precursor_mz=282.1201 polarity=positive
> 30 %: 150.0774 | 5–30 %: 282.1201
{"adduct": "[M+H]+", "neutral_mass": "281.1124", "formula": "C11H15N5O4", "groups": "alcohol, imidazole, pyrimidine", "name": "2-Methyladenosine", "smiles": "Cc1nc(N)c2ncn(C3OC(CO)C(O)C3O)c2n1", "instrument": "Orbitrap ID-X", "collision_energy": "NCE 20%"}
